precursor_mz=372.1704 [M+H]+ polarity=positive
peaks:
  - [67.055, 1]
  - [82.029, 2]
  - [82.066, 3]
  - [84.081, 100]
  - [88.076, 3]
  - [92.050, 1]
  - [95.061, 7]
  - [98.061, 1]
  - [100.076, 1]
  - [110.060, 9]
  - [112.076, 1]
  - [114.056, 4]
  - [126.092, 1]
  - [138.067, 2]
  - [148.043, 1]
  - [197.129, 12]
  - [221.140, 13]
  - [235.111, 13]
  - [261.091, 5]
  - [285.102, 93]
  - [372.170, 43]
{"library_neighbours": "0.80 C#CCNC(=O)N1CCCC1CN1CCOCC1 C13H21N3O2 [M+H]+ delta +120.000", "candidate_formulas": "C15H25N5O4S (+1.1 ppm), C18H22ClN7 (+1.6 ppm), C17H26ClF4NO (-2.1 ppm), C10H20F3N9O3 (-2.7 ppm), C12H29N5O4S2 (-8.0 ppm); 68 CHNOPSFCl formulas within 10 ppm", "formula": "C15H25N5O4S", "fragments": "285.102 C11H17N4O3S+, 235.111 C9H19N2O3S+, 221.140 C11H17N4O+, 110.060 C6H8NO+, 84.081 C5H10N+", "diagnostic_ions": "84.081 = tetrahydropyridinium (piperidine type)", "smiles": "O=C(NCCc1cn[nH]c1)N1CCCC(S(=O)(=O)N2CCOCC2)C1", "name": "3-(morpholine-4-sulfonyl)-N-[2-(1H-pyrazol-4-yl)ethyl]piperidine-1-carboxamide", "instrument": "Bruker timsTOF Pro 2", "collision_energy": "20/40/60 eV combined", "ccs": "179.7"}
